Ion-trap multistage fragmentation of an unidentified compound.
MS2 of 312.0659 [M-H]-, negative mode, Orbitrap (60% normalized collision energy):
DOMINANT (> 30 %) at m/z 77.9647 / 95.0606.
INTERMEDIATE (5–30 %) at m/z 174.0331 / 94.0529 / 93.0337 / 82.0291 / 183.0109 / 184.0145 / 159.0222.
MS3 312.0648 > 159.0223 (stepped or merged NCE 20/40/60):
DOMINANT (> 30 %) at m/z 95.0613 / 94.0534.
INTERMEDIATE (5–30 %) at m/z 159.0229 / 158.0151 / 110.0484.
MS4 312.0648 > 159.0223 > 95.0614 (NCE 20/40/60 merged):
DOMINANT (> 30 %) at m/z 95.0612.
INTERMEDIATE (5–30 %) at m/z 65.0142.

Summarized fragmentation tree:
C12H14N3O5S- -(C7H7NO3)-> C5H7N2O2S- -(O2S)-> C5H7N2-
1. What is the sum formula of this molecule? C12H15N3O5S
2. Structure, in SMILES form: Cc1n[nH]c(C)c1S(=O)(=O)NCc1cc(C(=O)O)c(C)o1
